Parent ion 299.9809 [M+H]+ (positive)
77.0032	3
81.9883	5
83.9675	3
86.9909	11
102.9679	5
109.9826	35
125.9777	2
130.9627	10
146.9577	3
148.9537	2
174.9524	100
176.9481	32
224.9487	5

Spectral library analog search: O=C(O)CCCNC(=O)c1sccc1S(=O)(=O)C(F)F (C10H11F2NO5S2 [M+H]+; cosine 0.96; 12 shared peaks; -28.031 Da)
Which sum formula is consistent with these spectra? C8H7F2NO5S2
What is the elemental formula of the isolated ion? C8H8F2NO5S2+
Determine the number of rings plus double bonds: 5
Resolved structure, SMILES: O=C(O)CNC(=O)c1sccc1S(=O)(=O)C(F)F
Instrument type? Bruker timsTOF Pro 2
Energy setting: 40 eV
CCS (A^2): 154.0
